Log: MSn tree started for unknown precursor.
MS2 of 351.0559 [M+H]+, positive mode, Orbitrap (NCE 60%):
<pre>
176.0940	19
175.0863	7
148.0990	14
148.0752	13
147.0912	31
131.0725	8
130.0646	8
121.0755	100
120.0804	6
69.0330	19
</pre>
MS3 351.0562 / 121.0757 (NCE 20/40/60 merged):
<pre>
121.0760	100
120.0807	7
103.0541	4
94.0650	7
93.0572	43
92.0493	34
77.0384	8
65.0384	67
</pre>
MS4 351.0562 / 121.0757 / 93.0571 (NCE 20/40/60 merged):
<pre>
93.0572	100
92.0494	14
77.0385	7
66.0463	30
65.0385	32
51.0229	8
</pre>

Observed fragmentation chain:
C16H16ClN2O3S+, minus C9H7ClO3S gives C7H9N2+, minus CH2N gives C6H7N+
Formula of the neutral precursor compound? C16H15ClN2O3S
Report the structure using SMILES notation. N1(c2cccc(NS(=O)(=O)c3cccc(Cl)c3)c2)CCCC1=O
